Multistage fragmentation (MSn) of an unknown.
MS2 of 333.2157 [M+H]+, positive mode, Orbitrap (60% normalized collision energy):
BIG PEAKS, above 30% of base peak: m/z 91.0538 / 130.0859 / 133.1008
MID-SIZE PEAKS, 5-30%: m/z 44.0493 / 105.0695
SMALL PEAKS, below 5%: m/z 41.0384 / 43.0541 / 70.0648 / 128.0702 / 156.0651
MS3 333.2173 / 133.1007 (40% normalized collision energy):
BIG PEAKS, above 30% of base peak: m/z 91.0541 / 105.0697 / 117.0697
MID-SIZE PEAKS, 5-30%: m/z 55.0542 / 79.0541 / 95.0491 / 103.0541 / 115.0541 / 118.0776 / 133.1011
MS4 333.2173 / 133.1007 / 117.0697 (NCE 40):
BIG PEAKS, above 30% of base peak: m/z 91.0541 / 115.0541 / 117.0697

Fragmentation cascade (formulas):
C19H29N2O3+, minus C9H16N2O3 gives C10H13+, minus CH4 gives C9H9+
FORMULA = C19H28N2O3
SMILES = C12COCC(CN(C(=O)NC(CC)c3ccc(C(C)C)cc3)C1)O2
